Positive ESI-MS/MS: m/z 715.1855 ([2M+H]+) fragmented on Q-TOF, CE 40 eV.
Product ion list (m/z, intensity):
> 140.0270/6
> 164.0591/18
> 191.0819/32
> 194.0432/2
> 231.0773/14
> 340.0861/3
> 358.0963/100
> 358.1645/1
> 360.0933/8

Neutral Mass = 357.0880
Formula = C18H16ClN3O3
Smiles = O=C1COc2cc(NC3CCN(c4cccc(Cl)c4)C3=O)ccc2N1
